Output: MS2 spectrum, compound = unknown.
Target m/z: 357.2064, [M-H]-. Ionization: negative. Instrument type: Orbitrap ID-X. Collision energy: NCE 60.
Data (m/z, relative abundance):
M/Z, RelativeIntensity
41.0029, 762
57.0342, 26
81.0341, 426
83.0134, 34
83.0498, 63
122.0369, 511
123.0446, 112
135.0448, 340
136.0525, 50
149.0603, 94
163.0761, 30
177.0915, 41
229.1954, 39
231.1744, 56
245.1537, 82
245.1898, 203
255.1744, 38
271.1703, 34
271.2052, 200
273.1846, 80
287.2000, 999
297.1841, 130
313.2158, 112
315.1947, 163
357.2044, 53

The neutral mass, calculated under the [M-H]- assumption, is 357.2064 + 1.0073 = 358.2137 Da.
Mass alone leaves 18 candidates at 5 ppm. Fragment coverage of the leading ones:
C17H31ClN4O2 +0.3 ppm, 94%
C16H31N4O3P +0.8 ppm, 100%
C22H30O4 -2.0 ppm, 100%
C15H27FN6O3 +2.3 ppm, 100%
Fragment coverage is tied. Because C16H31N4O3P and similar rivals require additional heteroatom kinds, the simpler C22H30O4 is chosen (-2.0 ppm; RDBE 8).
Diagnostic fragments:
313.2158 C21H29O2-, loss of CO2
231.1744 C16H23O-, loss of C6H6O3
149.0603 C9H9O2-, loss of C13H20O2
136.0525 C8H8O2-, loss of C14H21O2
135.0448 C8H7O2-, loss of C14H22O2
123.0446 C7H7O2-, loss of C15H22O2
122.0369 C7H6O2-, loss of C15H23O2
83.0498 C5H7O-, loss of C17H22O3
81.0341 C5H5O-, loss of C17H24O3
The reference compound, Oc1cc(O)cc(CCCCCCCCCCc2cc(O)cc(O)c2)c1, has the formula C22H30O4.
Compound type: Phenols / Benzenediols
